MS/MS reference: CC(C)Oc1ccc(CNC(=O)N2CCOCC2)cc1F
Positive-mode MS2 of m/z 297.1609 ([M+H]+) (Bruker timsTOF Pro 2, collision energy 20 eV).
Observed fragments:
88.076 | 3,
114.055 | 100,
125.040 | 97,
143.082 | 35,
167.087 | 14,
297.160 | 5
CCS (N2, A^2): 174.5
